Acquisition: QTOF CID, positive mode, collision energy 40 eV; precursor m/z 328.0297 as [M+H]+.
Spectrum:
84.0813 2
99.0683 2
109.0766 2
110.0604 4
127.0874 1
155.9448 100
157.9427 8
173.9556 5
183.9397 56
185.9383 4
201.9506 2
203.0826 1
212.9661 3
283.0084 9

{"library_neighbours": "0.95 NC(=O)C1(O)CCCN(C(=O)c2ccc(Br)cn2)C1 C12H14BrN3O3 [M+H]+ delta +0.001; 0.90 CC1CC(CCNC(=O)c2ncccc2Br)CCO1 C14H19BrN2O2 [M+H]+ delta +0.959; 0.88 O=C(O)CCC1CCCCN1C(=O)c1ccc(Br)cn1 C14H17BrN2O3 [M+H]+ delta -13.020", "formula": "C12H14BrN3O3", "precursor_ion": "C12H15BrN3O3+", "fragments": "283.0084 C11H12BrN2O2+, 212.9661 C7H6BrN2O+, 183.9397 C6H3BrNO+, 155.9448 C5H3BrN+, 110.0604 C6H8NO+", "diagnostic_ions": "84.0813 = tetrahydropyridinium (piperidine type)", "rdbe": "7", "groups": "amide, alcohol, pyridine, piperidine, aryl bromide", "smiles": "NC(=O)C1(O)CCCN(C(=O)c2ncccc2Br)C1"}
